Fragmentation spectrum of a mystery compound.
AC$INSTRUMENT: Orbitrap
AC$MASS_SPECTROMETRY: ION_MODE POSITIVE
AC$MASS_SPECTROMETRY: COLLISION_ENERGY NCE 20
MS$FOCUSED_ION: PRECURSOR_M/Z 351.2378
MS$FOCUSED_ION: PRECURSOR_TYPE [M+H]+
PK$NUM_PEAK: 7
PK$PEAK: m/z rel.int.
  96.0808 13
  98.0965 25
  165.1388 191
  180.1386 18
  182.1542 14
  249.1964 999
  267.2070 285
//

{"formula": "C18H30N4O3", "smiles": "Cc1noc(C2CC(O)CN2CC2CCN(C(=O)CC(C)C)CC2)n1"}
